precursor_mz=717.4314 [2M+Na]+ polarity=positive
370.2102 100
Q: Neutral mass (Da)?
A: 347.2209
Q: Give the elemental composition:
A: C19H29N3O3
Q: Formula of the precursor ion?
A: C38H58N6NaO6+
Q: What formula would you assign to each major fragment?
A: 370.2102 C19H29N3NaO3+
Q: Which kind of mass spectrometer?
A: Bruker timsTOF Pro 2
Q: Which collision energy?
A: stepped 20/40/60 eV
Q: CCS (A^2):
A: 269.0
